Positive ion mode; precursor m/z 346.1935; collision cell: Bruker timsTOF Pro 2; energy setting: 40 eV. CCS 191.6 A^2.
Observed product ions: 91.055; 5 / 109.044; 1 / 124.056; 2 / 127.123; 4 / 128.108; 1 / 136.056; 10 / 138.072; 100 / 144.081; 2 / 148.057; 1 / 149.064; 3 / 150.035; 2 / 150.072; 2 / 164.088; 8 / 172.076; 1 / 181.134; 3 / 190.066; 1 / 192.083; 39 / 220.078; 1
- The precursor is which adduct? [M+H]+
- Determine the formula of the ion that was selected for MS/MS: C19H25FN3O2+
- Peak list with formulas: 192.083 C11H11FNO+, 138.072 C8H9FN+, 136.056 C8H7FN+
- What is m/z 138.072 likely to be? C8H9FN+
- Lost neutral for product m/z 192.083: C8H14N2O
- Formula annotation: C19H24FN3O2
- functional_groups: lactam; benzene ring; aryl fluoride
- Which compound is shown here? 4-[3-(3,3-dimethylbutyl)-1,2,4-oxadiazol-5-yl]-1-(2-fluoro-4-methylphenyl)pyrrolidin-2-one
- Translate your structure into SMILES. Cc1ccc(N2CC(c3nc(CCC(C)(C)C)no3)CC2=O)c(F)c1
